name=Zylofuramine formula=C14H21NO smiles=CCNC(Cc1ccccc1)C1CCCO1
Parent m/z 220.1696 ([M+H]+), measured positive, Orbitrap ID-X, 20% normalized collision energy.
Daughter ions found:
46.0653 21 C2H8N+
71.0492 56 C4H7O+
91.0543 267 C7H7+
129.0701 70 C10H9+
157.1014 89 C12H13+
175.1122 163 C12H15O+
220.1701 999 C14H22NO+
